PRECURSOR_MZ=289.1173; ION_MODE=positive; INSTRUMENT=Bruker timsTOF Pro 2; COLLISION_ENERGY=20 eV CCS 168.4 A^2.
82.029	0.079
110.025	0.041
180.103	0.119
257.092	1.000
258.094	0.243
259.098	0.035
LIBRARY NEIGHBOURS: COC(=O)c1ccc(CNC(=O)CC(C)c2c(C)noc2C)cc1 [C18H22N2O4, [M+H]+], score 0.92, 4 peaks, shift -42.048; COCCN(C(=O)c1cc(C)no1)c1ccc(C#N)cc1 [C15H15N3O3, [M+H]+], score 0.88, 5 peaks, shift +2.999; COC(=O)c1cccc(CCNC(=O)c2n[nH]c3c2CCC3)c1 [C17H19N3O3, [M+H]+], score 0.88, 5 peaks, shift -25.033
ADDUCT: [M+H]+
CANDIDATE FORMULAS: C6H15F3N8S (+2.7 ppm), C15H16N2O4 (-3.4 ppm), C11H12N8O2 (+5.9 ppm); 37 CHNOPSFCl formulas within 10 ppm
FORMULA: C15H16N2O4
NEUTRAL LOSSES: CH4O (methanol) to 257.092
RDBE: 9
SMILES: COC(=O)c1cc(NC(=O)Cc2ccon2)cc(C)c1C
